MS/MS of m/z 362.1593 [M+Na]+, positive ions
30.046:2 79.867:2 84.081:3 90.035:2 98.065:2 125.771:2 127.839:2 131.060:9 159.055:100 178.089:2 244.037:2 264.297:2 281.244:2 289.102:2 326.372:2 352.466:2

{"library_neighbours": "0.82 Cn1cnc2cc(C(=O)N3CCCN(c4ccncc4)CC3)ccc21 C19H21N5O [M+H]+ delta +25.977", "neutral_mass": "339.1695", "formula": "C18H21N5O2", "smiles": "Cc1nc(C(=O)N2CCCC2c2noc(C(C)C)n2)c2ccccn12", "instrument": "Bruker timsTOF Pro 2", "collision_energy": "40 eV", "ccs": "211.4"}
